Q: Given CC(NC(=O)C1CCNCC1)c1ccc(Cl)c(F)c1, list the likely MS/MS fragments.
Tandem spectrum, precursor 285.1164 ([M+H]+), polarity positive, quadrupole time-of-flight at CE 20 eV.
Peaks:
Tall (30-100%): 112.0760 [C6H10NO+], 285.1170 [C14H19ClFN2O+]. Medium (5-30%): 157.0218 [C8H7ClF+], 84.0815 [C5H10N+], 129.1022 [C6H13N2O+].
CCS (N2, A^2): 171.1
